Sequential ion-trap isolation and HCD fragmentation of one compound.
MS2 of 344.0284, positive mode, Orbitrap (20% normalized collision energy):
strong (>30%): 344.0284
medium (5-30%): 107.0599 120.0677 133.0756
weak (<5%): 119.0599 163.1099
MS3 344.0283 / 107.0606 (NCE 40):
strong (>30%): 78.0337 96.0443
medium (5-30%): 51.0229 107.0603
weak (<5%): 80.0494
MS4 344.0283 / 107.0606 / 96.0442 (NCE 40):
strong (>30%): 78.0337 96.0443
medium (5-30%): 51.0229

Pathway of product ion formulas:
C13H15ClN3O2S2+, minus C7H8ClNO2S2 gives C6H7N2+
1. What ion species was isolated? [M+H]+
2. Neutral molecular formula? C13H14ClN3O2S2
3. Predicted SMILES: CN(C1CN(c2ccccn2)C1)S(=O)(=O)c1ccc(Cl)s1
